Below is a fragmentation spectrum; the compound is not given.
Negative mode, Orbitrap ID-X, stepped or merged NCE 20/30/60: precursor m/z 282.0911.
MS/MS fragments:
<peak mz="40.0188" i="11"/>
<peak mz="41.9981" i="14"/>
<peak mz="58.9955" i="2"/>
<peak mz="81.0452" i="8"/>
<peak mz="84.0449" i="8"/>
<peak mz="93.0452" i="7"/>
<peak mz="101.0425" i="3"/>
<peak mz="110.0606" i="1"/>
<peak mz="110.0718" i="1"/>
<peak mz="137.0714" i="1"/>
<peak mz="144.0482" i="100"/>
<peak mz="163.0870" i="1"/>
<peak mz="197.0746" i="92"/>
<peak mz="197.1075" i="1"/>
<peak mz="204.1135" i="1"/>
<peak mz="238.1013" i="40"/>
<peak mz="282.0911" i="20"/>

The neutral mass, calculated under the [M-H]- assumption, is 282.0911 + 1.0073 = 283.0984 Da.
14 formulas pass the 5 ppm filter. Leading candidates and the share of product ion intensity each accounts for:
C10H19FNO5P -0.4 ppm, 57%
C7H18ClN7OS +0.6 ppm, 85%
C11H19ClFNO4 -1.0 ppm, 57%
C12H17N3O3S -2.4 ppm, 100%
Unlike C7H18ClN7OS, C12H17N3O3S can explain m/z 238.1013, namely as C11H16N3OS-.
Most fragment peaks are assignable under C12H17N3O3S, so it is kept (-2.4 ppm, RDBE 6).
Explaining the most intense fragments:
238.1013 C11H16N3OS-, loss of carbon dioxide (CO2)
144.0482 C6H10NOS-, loss of C6H6N2O2
84.0449 C4H6NO-, loss of C8H10N2O2S
41.9981 CNO-, loss of C11H16N2O2S; cyanate
40.0188 C2H2N-, loss of C10H14N2O3S
The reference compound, O=C(O)c1cc(CCNC(=O)C2CCSCC2)[nH]n1, has the formula C12H17N3O3S.
